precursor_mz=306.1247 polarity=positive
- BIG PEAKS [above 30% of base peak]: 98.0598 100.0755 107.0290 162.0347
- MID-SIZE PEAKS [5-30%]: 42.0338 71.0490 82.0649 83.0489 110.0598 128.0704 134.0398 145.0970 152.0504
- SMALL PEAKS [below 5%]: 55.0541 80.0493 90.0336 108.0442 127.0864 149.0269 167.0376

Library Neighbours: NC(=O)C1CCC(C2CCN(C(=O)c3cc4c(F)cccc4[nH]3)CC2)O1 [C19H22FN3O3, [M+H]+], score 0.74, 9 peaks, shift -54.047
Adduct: [M+H]+
Formula: C15H16FN3O3
Fragments: 162.0347 C9H5FNO+; 145.0970 C6H13N2O2+; 134.0398 C8H5FN+; 110.0598 C6H8NO+; 100.0755 C5H10NO+; 98.0598 C5H8NO+; 82.0649 C5H8N+; 42.0338 C2H4N+
Rdbe: 9
Smiles: NC(=O)C1(O)CCN(C(=O)c2cc3c(F)cccc3[nH]2)CC1
Instrument: Orbitrap ID-X
Collision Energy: NCE 60%
